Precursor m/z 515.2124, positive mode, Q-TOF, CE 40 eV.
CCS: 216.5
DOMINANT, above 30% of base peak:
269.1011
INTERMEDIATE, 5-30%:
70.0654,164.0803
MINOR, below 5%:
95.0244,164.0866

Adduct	[2M+Na]+
Formula	C12H14N4O2
Fragments	269.1011 C12H14N4NaO2+, 70.0654 C4H8N+
Name	5-methyl-3-[1-(1H-pyrazole-3-carbonyl)pyrrolidin-2-yl]-1,2-oxazole
Smiles	Cc1cc(C2CCCN2C(=O)c2cc[nH]n2)no1
